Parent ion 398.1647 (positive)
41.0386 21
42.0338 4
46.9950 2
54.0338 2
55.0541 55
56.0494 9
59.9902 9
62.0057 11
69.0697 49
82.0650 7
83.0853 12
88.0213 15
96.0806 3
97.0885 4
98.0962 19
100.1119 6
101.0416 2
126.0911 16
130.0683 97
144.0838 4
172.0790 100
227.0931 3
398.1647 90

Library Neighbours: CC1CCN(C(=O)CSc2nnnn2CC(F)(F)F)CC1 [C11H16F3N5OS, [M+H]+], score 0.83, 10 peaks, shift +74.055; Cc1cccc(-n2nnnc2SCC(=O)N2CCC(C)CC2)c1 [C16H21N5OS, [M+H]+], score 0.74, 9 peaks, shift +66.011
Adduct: [M+H]+
Candidate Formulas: C20H23N5O2S (+0.4 ppm), C28H19N3 (-1.2 ppm), C15H18F3N9O (-3.1 ppm), C13H26ClFN7O2P (+4.0 ppm); 54 CHNOPSFCl formulas within 5 ppm
Formula: C20H23N5O2S
Fragments: 172.0790 C8H14NOS+, 130.0683 C6H12NS+, 55.0541 C4H7+
Smiles: N1(C(=O)CSc2ccc3nnc(-c4ccc(OC)cc4)n3n2)CCC(C)CC1
Instrument: Orbitrap ID-X, MSn scans merged into one pseudo-MS2
Collision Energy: merged NCE 20/30/40/60
